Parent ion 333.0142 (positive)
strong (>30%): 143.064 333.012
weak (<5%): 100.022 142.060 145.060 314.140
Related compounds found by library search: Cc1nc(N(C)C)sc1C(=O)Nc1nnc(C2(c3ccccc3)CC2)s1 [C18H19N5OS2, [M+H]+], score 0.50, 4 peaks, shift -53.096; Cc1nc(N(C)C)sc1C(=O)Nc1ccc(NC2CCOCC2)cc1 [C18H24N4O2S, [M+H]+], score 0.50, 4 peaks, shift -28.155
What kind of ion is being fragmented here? [M+H]+
What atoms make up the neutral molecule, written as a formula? C12H13ClN2O3S2
What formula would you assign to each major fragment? 143.064 C6H11N2S+; 100.022 C4H6NS+
Ring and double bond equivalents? 7
Resolved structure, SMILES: O=S(=O)(c1cccc(Cl)c1O)N(C)Cc1scnc1C
Identify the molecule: 3-chloro-2-hydroxy-N-methyl-N-[(4-methyl-1,3-thiazol-5-yl)methyl]benzene-1-sulfonamide
MS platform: Bruker timsTOF Pro 2
Which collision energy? 20 eV
Collision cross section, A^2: 169.4
